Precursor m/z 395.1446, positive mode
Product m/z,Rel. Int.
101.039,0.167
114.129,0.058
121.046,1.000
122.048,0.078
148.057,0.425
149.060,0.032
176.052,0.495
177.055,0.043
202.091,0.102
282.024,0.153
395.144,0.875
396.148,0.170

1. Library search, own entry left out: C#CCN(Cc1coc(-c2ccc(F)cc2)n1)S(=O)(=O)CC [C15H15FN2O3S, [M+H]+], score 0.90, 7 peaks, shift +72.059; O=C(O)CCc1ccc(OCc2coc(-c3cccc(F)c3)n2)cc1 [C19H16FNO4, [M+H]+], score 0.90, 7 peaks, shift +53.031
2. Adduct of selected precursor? [M+H]+
3. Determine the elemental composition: C19H23FN2O4S
4. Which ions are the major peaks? 282.024 C12H9FNO4S+; 176.052 C10H7FNO+; 148.057 C9H7FN+; 114.129 C7H16N+
5. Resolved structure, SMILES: C1CCC(CC)N(C(=O)CS(=O)(=O)Cc2coc(-c3cccc(F)c3)n2)C1
6. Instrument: Bruker timsTOF Pro 2
7. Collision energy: stepped 20/40/60 eV
8. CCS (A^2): 189.5
